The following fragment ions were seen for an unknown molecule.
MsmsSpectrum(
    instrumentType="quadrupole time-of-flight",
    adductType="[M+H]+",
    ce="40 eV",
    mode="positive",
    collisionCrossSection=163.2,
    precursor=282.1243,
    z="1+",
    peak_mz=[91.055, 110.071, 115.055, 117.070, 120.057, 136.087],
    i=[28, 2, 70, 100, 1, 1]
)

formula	C16H15N3O2
smiles	Cc1cc(Cc2noc(C3(c4ccccc4)CC3)n2)no1
name	3-[(5-methyl-1,2-oxazol-3-yl)methyl]-5-(1-phenylcyclopropyl)-1,2,4-oxadiazole
